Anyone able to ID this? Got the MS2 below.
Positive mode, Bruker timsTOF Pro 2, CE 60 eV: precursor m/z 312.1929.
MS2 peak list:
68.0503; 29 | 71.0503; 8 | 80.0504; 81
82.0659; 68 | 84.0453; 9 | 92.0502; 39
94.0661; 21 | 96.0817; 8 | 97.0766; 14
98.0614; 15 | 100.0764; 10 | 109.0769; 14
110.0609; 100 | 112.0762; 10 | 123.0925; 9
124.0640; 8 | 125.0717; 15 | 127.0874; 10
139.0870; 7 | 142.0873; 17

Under [M+H]+, neutral M equals 312.1929 - 1.0073 = 311.1856 Da.
How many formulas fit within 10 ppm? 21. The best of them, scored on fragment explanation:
C15H25N3O4 +3.6 ppm, 100%
C13H22FN7O -4.4 ppm, 97%
C15H26ClN5 -6.6 ppm, 61%
C20H25NO2 -9.3 ppm, 84%
Alternative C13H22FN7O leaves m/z 142.0873 unexplained; C15H25N3O4 annotates it as C7H12NO2+.
Most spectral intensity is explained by C15H25N3O4; it sits at +3.6 ppm with RDBE 5.
Explained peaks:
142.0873 C7H12NO2+, loss of C8H14N2O2
125.0717 C6H9N2O+, loss of C9H17NO3
110.0609 C6H8NO+, loss of C9H18N2O3
98.0614 C5H8NO+, loss of C10H18N2O3
94.0661 C6H8N+, loss of C9H18N2O4
92.0502 C6H6N+, loss of C9H20N2O4
82.0659 C5H8N+, loss of C10H18N2O4
80.0504 C5H6N+, loss of C10H20N2O4
68.0503 C4H6N+, loss of C11H20N2O4
Possible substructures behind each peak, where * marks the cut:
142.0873 *N1CC(OC)CC1COC
125.0717 *Oc1c(C)nn(C)c1C
98.0614 *C1CC(OC)CN1*
The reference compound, O(CC(=O)N1CC(OC)CC1COC)c1c(C)nn(C)c1C, has the formula C15H25N3O4.
Remember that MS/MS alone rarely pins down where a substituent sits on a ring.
